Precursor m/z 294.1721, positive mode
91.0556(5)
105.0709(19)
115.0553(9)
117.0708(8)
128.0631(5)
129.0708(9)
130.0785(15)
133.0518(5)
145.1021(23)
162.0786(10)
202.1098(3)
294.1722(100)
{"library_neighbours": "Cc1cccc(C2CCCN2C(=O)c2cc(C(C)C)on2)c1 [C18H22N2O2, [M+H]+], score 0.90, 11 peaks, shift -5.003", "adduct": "[M+H]+", "neutral_mass": "293.1640", "candidate_formulas": "C14H20FN5O (-1.2 ppm), C17H19N5 (+2.7 ppm), C13H24FNO5 (+3.3 ppm); 15 CHNOPSFCl formulas within 10 ppm", "formula": "C17H19N5", "diagnostic_ions": "91.0556 = benzyl/tropylium", "groups": "benzene ring; pyrrolidine; pyrazole; pyrimidine", "smiles": "Cc1cccc(C2CCCN2c2ncnc3c2cnn3C)c1", "instrument": "Bruker timsTOF Pro 2", "collision_energy": "20/40/60 eV combined", "ccs": "168.1"}
